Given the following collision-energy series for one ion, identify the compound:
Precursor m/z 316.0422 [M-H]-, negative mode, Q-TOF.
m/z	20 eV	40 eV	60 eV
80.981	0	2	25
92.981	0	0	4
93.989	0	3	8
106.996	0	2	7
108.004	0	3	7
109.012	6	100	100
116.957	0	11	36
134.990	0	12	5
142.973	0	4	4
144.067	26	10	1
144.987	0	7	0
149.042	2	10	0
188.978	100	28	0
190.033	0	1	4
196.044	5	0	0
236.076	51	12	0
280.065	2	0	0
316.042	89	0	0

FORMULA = C13H16ClNO4S
SMILES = O=C(O)CC1CN(C(=O)CCc2ccc(Cl)s2)CCO1
